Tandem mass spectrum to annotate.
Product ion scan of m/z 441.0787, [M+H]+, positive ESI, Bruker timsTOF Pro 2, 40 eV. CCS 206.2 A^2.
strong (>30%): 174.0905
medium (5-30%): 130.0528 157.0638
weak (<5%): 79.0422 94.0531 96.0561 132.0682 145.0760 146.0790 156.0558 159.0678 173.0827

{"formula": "C21H17ClN4O3S", "smiles": "Cc1c(-c2ccncc2)n[nH]c1NS(=O)(=O)c1ccc(Oc2cccc(Cl)c2)cc1"}
